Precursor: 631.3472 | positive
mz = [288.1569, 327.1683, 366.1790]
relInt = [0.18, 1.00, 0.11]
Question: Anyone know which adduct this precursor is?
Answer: [2M+Na]+
Question: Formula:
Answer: C17H24N2O3
Question: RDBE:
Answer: 7
Question: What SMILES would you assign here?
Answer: COc1ccc(CNC(=O)N2CCOCC2C2CC2)cc1C
Question: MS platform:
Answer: Bruker timsTOF Pro 2
Question: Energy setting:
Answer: 20/40/60 eV combined
Question: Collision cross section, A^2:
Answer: 242.4
